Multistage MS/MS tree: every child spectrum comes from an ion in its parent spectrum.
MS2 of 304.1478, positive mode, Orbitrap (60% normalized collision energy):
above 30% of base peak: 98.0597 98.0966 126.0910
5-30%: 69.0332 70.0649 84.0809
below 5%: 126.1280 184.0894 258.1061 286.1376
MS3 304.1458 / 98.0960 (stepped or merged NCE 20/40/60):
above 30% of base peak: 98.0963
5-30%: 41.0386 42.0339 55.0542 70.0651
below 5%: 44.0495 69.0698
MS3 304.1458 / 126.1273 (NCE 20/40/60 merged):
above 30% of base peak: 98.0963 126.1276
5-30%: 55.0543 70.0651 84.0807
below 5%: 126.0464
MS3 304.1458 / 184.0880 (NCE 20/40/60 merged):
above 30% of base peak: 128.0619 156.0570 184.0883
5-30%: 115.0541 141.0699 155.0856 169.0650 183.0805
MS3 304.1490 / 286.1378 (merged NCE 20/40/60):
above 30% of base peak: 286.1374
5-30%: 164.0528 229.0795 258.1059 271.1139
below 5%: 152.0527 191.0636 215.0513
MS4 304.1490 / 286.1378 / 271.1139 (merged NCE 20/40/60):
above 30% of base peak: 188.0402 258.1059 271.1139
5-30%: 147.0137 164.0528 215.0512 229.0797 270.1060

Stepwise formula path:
C16H22N3OS+, minus C10H10N2OS gives C6H12N+
C16H22N3OS+, minus H2O gives C16H20N3S+, minus CH3 gives C15H17N3S+
ADDUCT	[M+H]+
FORMULA	C16H21N3OS
SMILES	CCc1cccc2sc(NCCCN3CCCC3=O)nc12
NAME	1-{3-[(4-ethyl-1,3-benzothiazol-2-yl)amino]propyl}pyrrolidin-2-one
